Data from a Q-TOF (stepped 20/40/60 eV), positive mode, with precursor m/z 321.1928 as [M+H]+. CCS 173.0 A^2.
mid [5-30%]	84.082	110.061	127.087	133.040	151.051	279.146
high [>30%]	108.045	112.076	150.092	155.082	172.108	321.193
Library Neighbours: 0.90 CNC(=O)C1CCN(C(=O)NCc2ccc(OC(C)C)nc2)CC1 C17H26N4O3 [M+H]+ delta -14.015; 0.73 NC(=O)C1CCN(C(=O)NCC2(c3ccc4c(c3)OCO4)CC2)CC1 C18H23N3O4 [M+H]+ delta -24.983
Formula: C16H24N4O3
Smiles: CC(C)Oc1ccc(CNC(=O)N2CCC(C(N)=O)CC2)cn1
Name: N1-{[6-(propan-2-yloxy)pyridin-3-yl]methyl}piperidine-1,4-dicarboxamide
